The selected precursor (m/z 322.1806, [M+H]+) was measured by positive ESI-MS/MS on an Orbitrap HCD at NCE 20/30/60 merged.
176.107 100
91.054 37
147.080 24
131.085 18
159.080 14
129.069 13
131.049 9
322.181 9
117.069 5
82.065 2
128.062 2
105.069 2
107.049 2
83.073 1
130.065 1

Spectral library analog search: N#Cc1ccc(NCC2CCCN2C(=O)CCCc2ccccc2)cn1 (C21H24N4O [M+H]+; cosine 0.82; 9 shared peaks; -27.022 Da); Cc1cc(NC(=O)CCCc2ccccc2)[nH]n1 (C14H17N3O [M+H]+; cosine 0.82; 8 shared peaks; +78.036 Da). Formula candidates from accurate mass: C21H23NO2 (+1.4 ppm), C18H24FNO3 (-2.2 ppm), C11H21F2N7O2 (+2.6 ppm), C13H27N3O4S (+3.4 ppm); 13 CHNOPSFCl formulas within 5 ppm. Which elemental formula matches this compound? C21H23NO2. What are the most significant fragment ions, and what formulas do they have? 176.107 C11H14NO+, 159.080 C11H11O+, 147.080 C10H11O+, 131.085 C10H11+, 91.054 C7H7+. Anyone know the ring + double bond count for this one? 11. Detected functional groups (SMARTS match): amide, benzene ring, furan. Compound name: N-(3-(benzofuran-2-yl)propyl)-4-phenylbutanamide. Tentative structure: O=C(CCCc1ccccc1)NCCCc1cc2ccccc2o1.
